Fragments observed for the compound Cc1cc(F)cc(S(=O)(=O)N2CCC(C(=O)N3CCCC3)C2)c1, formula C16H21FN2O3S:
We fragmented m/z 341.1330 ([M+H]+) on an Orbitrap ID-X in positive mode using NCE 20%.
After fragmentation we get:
SMALL PEAKS [up to 5%]: m/z 270.059
MID-SIZE PEAKS [5 to 30%]: m/z 151.123, 242.064, 288.070
BIG PEAKS [over 30%]: m/z 341.132, 72.081
